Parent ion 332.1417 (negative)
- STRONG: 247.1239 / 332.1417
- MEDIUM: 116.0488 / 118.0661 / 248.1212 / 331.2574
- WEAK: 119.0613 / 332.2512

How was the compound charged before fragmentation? [M-H]-
Suggest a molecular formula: C20H19N3O2
double_bond_equivalents: 13
So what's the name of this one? N-{2-[(2,3-dihydro-1H-indol-1-yl)methyl]phenyl}-3-methyl-1,2-oxazole-5-carboxamide
Structural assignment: c1c(C)noc1C(=O)Nc1ccccc1CN1CCc2ccccc21
Instrument: Bruker timsTOF Pro 2
Which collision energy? 20/40/60 eV combined
Collision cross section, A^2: 185.0
